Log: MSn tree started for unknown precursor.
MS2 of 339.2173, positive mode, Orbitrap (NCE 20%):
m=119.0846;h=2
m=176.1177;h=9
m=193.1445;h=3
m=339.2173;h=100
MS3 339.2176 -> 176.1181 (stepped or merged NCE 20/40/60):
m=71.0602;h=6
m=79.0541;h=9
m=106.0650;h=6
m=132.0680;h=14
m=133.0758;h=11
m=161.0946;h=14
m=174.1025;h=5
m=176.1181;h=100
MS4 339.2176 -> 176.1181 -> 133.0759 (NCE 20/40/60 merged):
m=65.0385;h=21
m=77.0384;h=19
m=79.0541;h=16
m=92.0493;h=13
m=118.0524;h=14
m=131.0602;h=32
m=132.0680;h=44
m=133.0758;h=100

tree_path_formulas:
C20H27N4O+ -(C10H13NO)-> C10H14N3+ -(C2H5N)-> C8H9N2+
{"adduct": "[M+H]+", "formula": "C20H26N4O", "smiles": "CCC(C(=O)NC1CCc2nc(N(C)C)ncc2C1)c1ccccc1"}
